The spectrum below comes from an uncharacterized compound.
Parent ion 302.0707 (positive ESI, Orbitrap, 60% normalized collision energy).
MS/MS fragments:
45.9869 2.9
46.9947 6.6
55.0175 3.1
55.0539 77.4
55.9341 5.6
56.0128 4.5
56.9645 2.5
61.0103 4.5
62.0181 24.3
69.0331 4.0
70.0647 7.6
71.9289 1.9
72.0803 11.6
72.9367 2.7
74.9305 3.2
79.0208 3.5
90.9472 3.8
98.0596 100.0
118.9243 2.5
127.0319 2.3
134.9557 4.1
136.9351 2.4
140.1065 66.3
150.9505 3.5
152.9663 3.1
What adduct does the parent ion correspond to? [M+H]+
What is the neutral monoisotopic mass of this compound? 301.0636
What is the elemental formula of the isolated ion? C14H18Cl2NO2+
Exercise: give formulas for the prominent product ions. 140.1065 C8H14NO+; 98.0596 C5H8NO+; 72.0803 C4H10N+; 70.0647 C4H8N+; 69.0331 C4H5O+; 56.0128 C2H2NO+; 55.0539 C4H7+; 55.0175 C3H3O+
The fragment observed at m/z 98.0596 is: C5H8NO+
Name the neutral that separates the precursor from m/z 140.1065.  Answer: C6H4Cl2O
Do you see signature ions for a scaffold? 70.0647 = pyrrolinium (proline/pyrrolidine immonium)
Identify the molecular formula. C14H17Cl2NO2
Rings/DBs: 6
What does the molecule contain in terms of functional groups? amide; benzene ring; pyrrolidine; aryl chloride
Annotated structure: O=C(CCCOc1ccc(Cl)cc1Cl)N1CCCC1
